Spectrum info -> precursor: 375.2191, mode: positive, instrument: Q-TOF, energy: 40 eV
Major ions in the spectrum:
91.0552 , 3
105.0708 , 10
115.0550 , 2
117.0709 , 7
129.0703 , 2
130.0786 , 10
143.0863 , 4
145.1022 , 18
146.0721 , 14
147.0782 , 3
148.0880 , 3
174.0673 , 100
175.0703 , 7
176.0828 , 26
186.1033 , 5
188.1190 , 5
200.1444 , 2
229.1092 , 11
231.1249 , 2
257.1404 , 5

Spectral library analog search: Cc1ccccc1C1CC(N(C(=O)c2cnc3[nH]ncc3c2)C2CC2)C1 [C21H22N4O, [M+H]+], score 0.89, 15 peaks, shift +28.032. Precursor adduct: [M+H]+. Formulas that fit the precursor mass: C13H27FN10S (-1.8 ppm), C23H26N4O (+3.1 ppm), C21H36Cl2O (-6.7 ppm); 50 CHNOPSFCl formulas within 10 ppm. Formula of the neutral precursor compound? C23H26N4O. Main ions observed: 229.1092 C12H13N4O+; 176.0828 C9H10N3O+; 174.0673 C9H8N3O+; 146.0721 C8H8N3+; 145.1022 C11H13+. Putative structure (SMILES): Cc1ccccc1C1CC(N(C(=O)c2cnc3c(c2)c(C)nn3C)C2CC2)C1.
